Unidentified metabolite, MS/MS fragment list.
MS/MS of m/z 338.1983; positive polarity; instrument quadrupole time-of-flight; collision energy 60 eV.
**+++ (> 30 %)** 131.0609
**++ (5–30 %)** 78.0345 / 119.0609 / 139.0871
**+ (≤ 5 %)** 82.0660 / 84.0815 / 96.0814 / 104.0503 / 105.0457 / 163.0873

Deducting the [M+H]+ adduct from the precursor gives 338.1983 - 1.0073 = 337.1910 Da.
At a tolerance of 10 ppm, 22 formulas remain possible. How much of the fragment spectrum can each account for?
C16H24FN5O2 -1.1 ppm, 100%
C19H23N5O +2.3 ppm, 100%
C17H28N3O2P -2.6 ppm, 100%
C18H28ClN3O -3.2 ppm, 100%
Candidate C19H23N5O preferred (+2.3 ppm, RDBE 11); candidates such as C16H24FN5O2 achieve the same coverage only with more heteroatom kinds.
Fragment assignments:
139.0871 C7H11N2O+, loss of C12H13N3
131.0609 C8H7N2+, loss of C11H17N3O
119.0609 C7H7N2+, loss of C12H17N3O
84.0815 C5H10N+, loss of C14H14N4O; tetrahydropyridinium (piperidine type)
Which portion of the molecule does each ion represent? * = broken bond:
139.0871 *C(*)c1nnc(C2CCC2)o1
131.0609 *Cc1cnc2ccccn12
119.0609 *c1cnc2ccccn12
84.0815 *C1CCCCN1*
The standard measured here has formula C19H23N5O and structure c1ccn2c(CN3CCCCC3c3nnc(C4CCC4)o3)cnc2c1.
